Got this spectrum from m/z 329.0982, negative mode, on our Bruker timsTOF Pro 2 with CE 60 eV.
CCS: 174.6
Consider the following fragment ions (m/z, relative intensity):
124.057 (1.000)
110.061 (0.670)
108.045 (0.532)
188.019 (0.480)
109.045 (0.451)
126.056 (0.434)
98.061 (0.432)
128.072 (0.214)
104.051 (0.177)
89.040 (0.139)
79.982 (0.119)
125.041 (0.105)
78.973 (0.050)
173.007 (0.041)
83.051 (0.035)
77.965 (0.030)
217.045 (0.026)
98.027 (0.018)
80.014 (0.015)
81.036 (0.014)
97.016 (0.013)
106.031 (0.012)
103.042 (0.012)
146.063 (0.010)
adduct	[M-H]-
precursor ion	C14H18FN2O4S-
formula	C14H19FN2O4S
smiles	Cc1ccc(S(=O)(=O)NCC2(C(N)=O)CCOCC2)cc1F
